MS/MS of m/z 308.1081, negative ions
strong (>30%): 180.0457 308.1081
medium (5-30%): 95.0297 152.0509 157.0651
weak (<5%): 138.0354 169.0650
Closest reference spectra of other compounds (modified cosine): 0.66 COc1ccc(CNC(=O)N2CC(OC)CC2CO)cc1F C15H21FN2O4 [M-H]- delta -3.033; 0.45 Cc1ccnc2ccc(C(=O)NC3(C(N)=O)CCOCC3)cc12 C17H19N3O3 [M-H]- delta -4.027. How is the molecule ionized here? [M-H]-. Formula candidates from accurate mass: C14H17ClFN5 (-0.9 ppm), C12H21F2N3S2 (+2.8 ppm), C19H16FNO2 (-3.7 ppm), C10H18F2N5O2P (-4.0 ppm); 19 CHNOPSFCl formulas within 5 ppm. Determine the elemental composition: C19H16FNO2. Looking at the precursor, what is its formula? C19H15FNO2-. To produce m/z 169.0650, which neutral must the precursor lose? C7H6FNO. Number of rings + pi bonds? 12. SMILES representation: O=C(NCC(O)c1cccc2ccccc12)c1cccc(F)c1. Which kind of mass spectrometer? Orbitrap ID-X. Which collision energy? NCE 20.
